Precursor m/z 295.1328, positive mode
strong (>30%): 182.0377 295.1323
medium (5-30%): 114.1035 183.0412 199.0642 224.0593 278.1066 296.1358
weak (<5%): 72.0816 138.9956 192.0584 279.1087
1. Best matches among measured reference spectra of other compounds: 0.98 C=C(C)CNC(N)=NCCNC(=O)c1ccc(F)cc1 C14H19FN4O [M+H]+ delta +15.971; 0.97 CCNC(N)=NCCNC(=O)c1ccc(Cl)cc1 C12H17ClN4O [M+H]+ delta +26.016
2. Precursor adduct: [M+H]+
3. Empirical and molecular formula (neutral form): C14H19ClN4O
4. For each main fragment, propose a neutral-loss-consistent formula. 278.1066 C14H17ClN3O+, 182.0377 C9H9ClNO+, 114.1035 C5H12N3+
5. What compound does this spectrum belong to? N-[2-({amino[(2-methylprop-2-en-1-yl)amino]methylidene}amino)ethyl]-4-chlorobenzamide
6. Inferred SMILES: C=C(C)CNC(N)=NCCNC(=O)c1ccc(Cl)cc1
7. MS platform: Bruker timsTOF Pro 2
8. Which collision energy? 20 eV
9. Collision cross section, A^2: 174.8
